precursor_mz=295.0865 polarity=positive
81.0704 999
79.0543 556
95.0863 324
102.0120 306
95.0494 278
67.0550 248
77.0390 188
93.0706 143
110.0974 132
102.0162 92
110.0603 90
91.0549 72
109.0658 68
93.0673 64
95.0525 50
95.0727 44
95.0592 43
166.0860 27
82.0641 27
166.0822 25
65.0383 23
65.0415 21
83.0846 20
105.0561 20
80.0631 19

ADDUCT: [M+H]+
FORMULA: C12H14N4O3S
FRAGMENTS: 102.0120 C2H4N3S+; 95.0863 C7H11+; 95.0494 C6H7O+; 81.0704 C6H9+; 79.0543 C6H7+
SMILES: O=C(CN1C(=O)C2CCCCC2C1=O)Nc1nncs1
INSTRUMENT: Bruker timsTOF Pro 2
COLLISION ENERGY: 60 eV
CCS: 166.2
